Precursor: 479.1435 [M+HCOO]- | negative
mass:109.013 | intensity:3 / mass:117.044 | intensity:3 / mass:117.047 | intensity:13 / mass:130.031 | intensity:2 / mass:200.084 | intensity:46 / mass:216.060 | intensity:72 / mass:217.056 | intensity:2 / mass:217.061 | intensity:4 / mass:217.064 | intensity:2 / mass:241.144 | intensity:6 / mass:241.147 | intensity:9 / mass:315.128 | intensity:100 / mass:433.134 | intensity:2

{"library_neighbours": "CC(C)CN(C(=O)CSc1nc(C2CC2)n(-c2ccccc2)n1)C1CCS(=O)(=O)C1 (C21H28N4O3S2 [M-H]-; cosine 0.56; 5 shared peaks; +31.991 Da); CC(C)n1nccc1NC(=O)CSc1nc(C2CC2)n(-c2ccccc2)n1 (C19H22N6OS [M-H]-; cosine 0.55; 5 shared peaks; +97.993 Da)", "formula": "C20H26N4O3S2", "smiles": "CCCN(C(=O)CSc1nc(C2CC2)n(-c2ccccc2)n1)C1CCS(=O)(=O)C1", "instrument": "Bruker timsTOF Pro 2", "collision_energy": "stepped 20/40/60 eV", "ccs": "210.2"}
